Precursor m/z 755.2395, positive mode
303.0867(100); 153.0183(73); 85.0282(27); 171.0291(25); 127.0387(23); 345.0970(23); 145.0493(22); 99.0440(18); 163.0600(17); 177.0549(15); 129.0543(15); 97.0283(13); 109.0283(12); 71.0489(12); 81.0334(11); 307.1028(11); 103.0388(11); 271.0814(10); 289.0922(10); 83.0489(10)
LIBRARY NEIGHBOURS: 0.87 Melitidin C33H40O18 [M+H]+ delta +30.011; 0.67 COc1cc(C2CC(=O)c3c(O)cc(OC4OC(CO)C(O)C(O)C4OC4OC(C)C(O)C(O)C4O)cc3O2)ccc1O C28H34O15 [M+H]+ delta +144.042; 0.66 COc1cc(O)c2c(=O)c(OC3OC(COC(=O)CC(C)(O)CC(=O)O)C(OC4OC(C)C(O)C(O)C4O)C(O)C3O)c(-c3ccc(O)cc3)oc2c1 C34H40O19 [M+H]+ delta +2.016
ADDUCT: [M+H]+
FORMULA: C34H42O19
FRAGMENTS: 345.0970 C18H17O7+; 303.0867 C16H15O6+; 171.0291 C7H7O5+; 153.0183 C7H5O4+; 145.0493 C6H9O4+; 127.0387 C6H7O3+; 99.0440 C5H7O2+; 85.0282 C4H5O2+
RDBE: 14
CLASS: Flavonoids / Flavonoid glycosides
GROUPS: carboxylic acid; ester; ketone; phenol; alcohol; methoxy; glycoside
SMILES: COc1cc(C2CC(=O)c3c(O)cc(OC4OC(COC(=O)CC(C)(O)CC(=O)O)C(O)C(O)C4OC4OC(C)C(O)C(O)C4O)cc3O2)ccc1O
INSTRUMENT: Orbitrap ID-X
COLLISION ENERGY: merged NCE 15/20/60
